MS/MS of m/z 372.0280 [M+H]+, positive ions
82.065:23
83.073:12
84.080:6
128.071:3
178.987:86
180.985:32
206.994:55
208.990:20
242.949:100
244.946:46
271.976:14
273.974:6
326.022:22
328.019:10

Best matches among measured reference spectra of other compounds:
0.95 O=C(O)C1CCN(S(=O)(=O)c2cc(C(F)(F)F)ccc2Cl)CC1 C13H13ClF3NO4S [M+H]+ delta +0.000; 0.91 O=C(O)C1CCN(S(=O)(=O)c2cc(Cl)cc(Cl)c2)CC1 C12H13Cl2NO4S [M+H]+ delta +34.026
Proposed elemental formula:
C13H13ClF3NO4S
Fragment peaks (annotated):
326.022 C12H12ClF3NO2S+; 271.976 C8H6ClF3NO2S+; 242.949 C7H3ClF3O2S+; 178.987 C7H3ClF3+; 84.080 C5H10N+; 83.073 C5H9N+; 82.065 C5H8N+
Diagnostic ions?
84.080 = tetrahydropyridinium (piperidine type)
Compound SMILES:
O=C(O)C1CCN(S(=O)(=O)c2ccc(Cl)c(C(F)(F)F)c2)CC1
Instrument:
Bruker timsTOF Pro 2
Energy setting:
40 eV
Collision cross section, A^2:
172.1
